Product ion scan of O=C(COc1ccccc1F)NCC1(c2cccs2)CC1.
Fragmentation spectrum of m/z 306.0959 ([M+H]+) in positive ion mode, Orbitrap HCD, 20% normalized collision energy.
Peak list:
97.011;15 = C5H5S+
111.026;28 = C6H7S+
125.040;28 = C7H6FO+
137.042;100 = C8H9S+
149.042;7
154.068;31 = C8H12NS+
166.069;15 = C9H12NS+
170.061;62 = C8H9FNO2+
176.053;4 = C10H10NS+
177.061;4 = C10H11NS+
278.101;7 = C15H17FNOS+
306.096;21 = C16H17FNO2S+
